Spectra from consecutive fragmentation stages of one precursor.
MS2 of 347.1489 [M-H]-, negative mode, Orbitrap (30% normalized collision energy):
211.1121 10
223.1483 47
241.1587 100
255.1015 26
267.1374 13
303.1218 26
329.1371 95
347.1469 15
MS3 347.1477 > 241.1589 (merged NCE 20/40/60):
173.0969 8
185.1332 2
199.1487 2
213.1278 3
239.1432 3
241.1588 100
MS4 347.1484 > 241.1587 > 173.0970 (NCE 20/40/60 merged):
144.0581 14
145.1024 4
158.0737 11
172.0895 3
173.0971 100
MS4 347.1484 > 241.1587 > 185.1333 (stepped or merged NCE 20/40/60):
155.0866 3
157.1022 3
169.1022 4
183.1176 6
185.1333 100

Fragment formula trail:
C19H23O6- -(C2H2O5)-> C17H21O- -(C5H8)-> C12H13O-
C19H23O6- -(C2H2O5)-> C17H21O- -(C3H4O)-> C14H17-
FORMULA: C19H24O6
CLASS: Lipids and lipid-like molecules > Prenol lipids > Diterpenoids
SMILES: C=C1CC23CC1CCC2C12OC(=O)C(C)(C(O)CC1O)C2C3C(=O)O
NAME: Gibberellin A54
